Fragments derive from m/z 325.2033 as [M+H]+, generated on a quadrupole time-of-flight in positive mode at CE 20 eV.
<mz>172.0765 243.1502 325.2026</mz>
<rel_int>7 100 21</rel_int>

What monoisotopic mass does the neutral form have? 324.1950. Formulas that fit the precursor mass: C19H24N4O (+3.1 ppm), C15H29FO6 (+3.7 ppm), C18H28O5 (+7.2 ppm); 23 CHNOPSFCl formulas within 10 ppm. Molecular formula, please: C19H24N4O. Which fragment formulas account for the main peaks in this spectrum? 243.1502 C15H19N2O+, 172.0765 C11H10NO+. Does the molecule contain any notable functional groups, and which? amide; benzene ring; indole; imidazole. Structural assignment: CCn1cc(C(=O)NCC(C)Cn2ccnc2C)c2ccccc21.
